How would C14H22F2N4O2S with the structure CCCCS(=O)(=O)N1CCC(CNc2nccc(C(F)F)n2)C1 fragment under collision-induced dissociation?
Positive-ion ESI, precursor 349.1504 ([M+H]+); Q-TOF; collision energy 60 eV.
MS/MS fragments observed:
(158.053,999), (170.053,496), (82.066,472), (111.036,439), (184.068,421), (138.047,284), (127.054,200), (84.025,191), (84.081,157), (129.026,118), (169.057,115), (146.053,102), (99.035,95), (198.083,89), (80.049,66), (100.043,55), (210.083,54), (126.047,53), (67.042,43), (100.022,39)
CCS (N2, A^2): 177.3
